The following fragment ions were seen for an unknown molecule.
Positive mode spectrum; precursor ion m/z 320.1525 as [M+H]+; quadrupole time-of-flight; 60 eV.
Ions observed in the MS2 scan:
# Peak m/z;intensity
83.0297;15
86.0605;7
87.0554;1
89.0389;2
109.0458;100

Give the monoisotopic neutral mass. 319.1445
Report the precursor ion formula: C15H19FN5O2+
Any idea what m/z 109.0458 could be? C7H6F+
Key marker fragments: 109.0458 = fluorobenzyl
Anyone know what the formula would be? C15H18FN5O2
IHD? 9
Output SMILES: CC(=O)NCCNC(=O)Nc1ccnn1Cc1ccccc1F
Name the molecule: N-{2-[({1-[(2-fluorophenyl)methyl]-1H-pyrazol-5-yl}carbamoyl)amino]ethyl}acetamide
